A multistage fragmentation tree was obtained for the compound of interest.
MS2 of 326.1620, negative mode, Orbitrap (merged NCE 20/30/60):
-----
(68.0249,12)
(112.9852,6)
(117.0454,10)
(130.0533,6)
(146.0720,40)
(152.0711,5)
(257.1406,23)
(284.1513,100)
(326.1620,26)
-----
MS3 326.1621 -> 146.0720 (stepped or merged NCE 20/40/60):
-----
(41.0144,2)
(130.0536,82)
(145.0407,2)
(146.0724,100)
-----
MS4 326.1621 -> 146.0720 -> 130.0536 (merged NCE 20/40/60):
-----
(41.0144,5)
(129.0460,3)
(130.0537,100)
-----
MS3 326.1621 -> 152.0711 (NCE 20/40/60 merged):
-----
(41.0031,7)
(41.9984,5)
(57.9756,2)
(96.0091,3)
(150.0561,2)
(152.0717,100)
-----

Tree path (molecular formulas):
C17H20N5O2- -(C9H12N2O2)-> C8H8N3- -(H2N)-> C8H6N2-
C17H20N5O2- -(C9H10N4)-> C8H10NO2-
In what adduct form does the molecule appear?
[M-H]-
Formula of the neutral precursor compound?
C17H21N5O2
SMILES:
c1ncnn1-c1cccc(CNC(=O)C2CCCCN2C(C)=O)c1
